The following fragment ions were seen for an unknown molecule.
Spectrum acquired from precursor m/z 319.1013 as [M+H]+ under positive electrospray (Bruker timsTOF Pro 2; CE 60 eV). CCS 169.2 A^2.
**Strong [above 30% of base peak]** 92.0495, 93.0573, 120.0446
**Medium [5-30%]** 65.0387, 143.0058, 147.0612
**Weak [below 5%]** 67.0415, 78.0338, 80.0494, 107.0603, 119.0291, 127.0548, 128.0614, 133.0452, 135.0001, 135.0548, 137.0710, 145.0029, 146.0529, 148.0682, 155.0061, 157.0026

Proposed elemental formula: C17H16ClFN2O. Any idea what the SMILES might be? O=C(Cc1cccnc1)NCC1(c2ccc(F)cc2Cl)CC1.
